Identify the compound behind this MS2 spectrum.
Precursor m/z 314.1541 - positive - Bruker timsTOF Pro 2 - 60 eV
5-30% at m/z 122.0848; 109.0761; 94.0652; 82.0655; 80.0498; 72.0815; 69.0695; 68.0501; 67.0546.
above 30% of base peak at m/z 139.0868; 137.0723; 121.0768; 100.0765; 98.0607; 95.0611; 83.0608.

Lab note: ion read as [M+H]+, so M = 314.1541 - 1.0073 = 313.1468 Da.
formula_candidates=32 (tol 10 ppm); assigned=C14H23N3O3S; error=+2.6 ppm; rdbe=5
How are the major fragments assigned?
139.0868 C7H11N2O+, loss of C7H13NO2S
121.0768 C7H9N2+, loss of C7H15NO3S
98.0607 C5H8NO+, loss of C9H16N2O2S
95.0611 C5H7N2+, loss of C9H17NO3S
83.0608 C4H7N2+, loss of C10H17NO3S
Explained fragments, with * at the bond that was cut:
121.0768 *CC(*)Cn1cc(C)cn1
98.0607 *CC1CN(*)CCO1
95.0611 *Cn1cc(C)cn1
83.0608 *n1cc(C)cn1
Pretty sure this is Cc1cnn(CC2CN(S(=O)(=O)CC3CCC3)CCO2)c1 - formula checks out as C14H23N3O3S.
